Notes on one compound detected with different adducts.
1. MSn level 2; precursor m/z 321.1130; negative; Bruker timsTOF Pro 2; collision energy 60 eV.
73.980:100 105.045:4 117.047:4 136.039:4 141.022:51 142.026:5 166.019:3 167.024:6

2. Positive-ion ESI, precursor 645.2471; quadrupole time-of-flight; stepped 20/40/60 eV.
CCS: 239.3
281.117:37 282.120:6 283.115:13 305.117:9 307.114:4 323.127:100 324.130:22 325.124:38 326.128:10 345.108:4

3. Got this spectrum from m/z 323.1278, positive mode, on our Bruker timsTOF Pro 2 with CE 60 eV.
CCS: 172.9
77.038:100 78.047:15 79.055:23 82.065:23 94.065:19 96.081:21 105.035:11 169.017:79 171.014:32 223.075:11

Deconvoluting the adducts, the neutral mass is 322.1203 from 321.1130 as [M-H]-; 322.1199 from 645.2471 as [2M+H]+; 322.1205 from 323.1278 as [M+H]+.
Q: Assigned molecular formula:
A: C15H19ClN4O2
Q: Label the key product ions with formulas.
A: from the [2M+H]+ precursor, 323.127 C15H20ClN4O2+
Q: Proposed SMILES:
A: CN1CC2CCC(CC1=O)N2C(=O)c1[nH]nc(C2CC2)c1Cl
